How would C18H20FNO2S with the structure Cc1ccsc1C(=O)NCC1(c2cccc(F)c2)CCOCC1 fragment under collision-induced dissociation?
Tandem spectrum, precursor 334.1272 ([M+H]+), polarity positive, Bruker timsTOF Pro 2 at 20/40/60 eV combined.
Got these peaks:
+++ over 30% at m/z 125.006 [C6H5OS+].
++ 5 to 30% at m/z 334.127 [C18H21FNO2S+], 127.003, 97.011 [C5H5S+].
